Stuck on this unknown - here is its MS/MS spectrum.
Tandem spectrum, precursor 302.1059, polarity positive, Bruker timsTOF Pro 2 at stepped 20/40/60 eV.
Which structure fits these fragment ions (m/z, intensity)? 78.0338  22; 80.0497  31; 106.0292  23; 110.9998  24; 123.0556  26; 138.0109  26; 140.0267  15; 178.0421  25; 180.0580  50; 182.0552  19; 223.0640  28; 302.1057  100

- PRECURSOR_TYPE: [M+H]+
- Which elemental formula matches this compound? C16H16ClN3O
- Which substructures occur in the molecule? amide, aniline nitrogen, benzene ring, pyridine, pyrrolidine, aryl chloride
- Suggested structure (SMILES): O=C(NC1CCN(c2ccc(Cl)cc2)C1)c1ccncc1
